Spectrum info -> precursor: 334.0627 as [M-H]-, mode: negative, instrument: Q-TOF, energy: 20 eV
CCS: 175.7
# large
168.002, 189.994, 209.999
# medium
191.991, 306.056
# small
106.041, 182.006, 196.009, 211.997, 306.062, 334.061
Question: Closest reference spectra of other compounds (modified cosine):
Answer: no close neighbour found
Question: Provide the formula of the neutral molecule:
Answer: C13H11ClFN7O
Question: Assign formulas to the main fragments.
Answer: 196.009 C8H4ClFN3-
Question: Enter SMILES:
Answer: Cn1ncnc1CNC(=O)c1cn(-c2cccc(Cl)c2F)nn1
Question: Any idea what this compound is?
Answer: 1-(3-chloro-2-fluorophenyl)-N-[(1-methyl-1H-1,2,4-triazol-5-yl)methyl]-1H-1,2,3-triazole-4-carboxamide
